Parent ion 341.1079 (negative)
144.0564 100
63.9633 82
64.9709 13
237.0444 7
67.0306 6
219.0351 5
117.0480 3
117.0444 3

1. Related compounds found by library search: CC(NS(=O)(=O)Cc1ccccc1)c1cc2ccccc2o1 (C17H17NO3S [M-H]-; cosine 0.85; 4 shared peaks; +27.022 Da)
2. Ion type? [M-H]-
3. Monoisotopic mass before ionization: 342.1150
4. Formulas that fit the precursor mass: C17H18N4O2S (+0.4 ppm), C9H17ClF2N8O2 (+6.1 ppm), C11H23ClN4O4S (+6.8 ppm); 75 CHNOPSFCl formulas within 10 ppm
5. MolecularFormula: C17H18N4O2S
6. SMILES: Cc1ccccc1CS(=O)(=O)NCc1ccc(-n2cccn2)nc1
7. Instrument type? Bruker timsTOF Pro 2
8. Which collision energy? 40 eV
9. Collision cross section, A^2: 183.2
